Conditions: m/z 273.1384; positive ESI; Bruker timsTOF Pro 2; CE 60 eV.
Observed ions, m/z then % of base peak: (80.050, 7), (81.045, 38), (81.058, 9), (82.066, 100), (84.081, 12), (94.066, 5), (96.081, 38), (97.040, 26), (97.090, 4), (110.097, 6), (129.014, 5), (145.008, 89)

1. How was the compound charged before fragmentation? [M+H]+
2. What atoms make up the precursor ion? C11H21N4O2S+
3. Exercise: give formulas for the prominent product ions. 145.008 C4H5N2O2S+, 82.066 C5H8N+, 81.045 C4H5N2+
4. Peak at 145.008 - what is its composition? C4H5N2O2S+
5. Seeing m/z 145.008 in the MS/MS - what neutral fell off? C7H16N2
6. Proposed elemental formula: C11H20N4O2S
7. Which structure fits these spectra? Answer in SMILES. CNCC1CCCN(S(=O)(=O)c2cnn(C)c2)C1
